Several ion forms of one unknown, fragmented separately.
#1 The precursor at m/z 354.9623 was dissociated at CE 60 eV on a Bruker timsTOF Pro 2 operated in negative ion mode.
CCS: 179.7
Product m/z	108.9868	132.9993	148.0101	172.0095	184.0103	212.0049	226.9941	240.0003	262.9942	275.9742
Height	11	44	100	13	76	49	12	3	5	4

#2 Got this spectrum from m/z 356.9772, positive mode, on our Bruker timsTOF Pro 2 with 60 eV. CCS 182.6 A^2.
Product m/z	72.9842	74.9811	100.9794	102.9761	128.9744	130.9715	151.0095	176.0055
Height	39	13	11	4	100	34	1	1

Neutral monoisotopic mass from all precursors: 355.9696 from 354.9623 as [M-H]-, 355.9699 from 356.9772 as [M+H]+.
Chemical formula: C13H9ClN2O4S2
Write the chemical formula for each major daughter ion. from the [M-H]- precursor, 240.0003 C12H4N2O2S-; 212.0049 C11H4N2OS-; 148.0101 C7H4N2S-; 132.9993 C7H3NS-
What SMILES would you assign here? CS(=O)(=O)c1ccc2nc(NC(=O)c3ccc(Cl)o3)sc2c1
